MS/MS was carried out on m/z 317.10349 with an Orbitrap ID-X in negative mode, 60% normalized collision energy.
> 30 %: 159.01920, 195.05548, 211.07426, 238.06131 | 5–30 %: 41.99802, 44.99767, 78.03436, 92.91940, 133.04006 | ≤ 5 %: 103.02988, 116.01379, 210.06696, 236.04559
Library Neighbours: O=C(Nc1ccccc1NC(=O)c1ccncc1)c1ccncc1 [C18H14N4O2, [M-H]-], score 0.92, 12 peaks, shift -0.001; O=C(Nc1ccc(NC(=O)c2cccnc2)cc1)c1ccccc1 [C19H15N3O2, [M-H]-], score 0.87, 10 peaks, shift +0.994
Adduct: [M-H]-
Candidate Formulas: C10H24ClN2O5P (-1.2 ppm), C18H22OS2 (-1.4 ppm), C10H24ClFN4S2 (-2.3 ppm), C12H25Cl2FN2S (+2.6 ppm), C18H14N4O2 (-2.9 ppm); 31 CHNOPSFCl formulas within 5 ppm
Formula: C18H14N4O2
Fragments: 238.06131 C13H8N3O2-, 211.07426 C12H9N3O-, 195.05548 C12H7N2O-, 159.01920 C8H3N2O2-, 133.04006 C7H5N2O-, 103.02988 C6H3N2-, 78.03436 C5H4N-, 41.99802 CNO-
Diagnostic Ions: 41.99802 = cyanate
Smiles: O=C(Nc1ccccc1NC(=O)c1cccnc1)c1cccnc1
